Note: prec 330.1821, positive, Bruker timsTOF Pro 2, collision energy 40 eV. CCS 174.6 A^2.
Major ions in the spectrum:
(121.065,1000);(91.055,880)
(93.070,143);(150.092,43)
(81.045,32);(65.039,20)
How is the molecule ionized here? [M+H]+
State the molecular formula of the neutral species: C18H23N3O3
Inferred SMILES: COc1ccccc1CN(C)C(=O)C1CCCOC1c1cn[nH]c1
